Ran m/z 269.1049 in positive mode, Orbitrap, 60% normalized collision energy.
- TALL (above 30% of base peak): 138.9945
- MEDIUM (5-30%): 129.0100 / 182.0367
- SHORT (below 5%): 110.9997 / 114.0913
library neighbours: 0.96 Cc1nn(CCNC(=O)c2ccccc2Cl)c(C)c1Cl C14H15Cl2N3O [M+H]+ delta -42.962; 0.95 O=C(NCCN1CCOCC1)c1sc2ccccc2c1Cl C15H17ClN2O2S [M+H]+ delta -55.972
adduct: [M+H]+
neutral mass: 268.0979
formula: C13H17ClN2O2
fragments: 182.0367 C9H9ClNO+; 138.9945 C7H4ClO+
name: moclobemide
smiles: O=C(NCCN1CCOCC1)c1ccc(Cl)cc1
